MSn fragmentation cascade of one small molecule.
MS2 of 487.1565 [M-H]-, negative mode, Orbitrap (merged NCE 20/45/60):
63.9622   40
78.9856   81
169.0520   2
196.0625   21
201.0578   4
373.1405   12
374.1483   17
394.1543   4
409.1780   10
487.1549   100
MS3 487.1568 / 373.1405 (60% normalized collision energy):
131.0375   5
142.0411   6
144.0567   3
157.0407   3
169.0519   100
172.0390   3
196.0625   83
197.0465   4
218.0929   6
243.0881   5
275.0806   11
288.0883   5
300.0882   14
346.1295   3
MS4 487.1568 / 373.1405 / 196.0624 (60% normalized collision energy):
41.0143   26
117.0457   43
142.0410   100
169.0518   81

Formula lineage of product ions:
C22H24FN6O4S-, minus C2H7FO2S gives C20H17N6O2-, minus C10H11NO2 gives C10H6N5-
Give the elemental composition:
C22H25FN6O4S
Compound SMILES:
COc1cc(N2CCOCC2)ccc1Nc1ncc(F)c(Nc2ccccc2NS(C)(=O)=O)n1
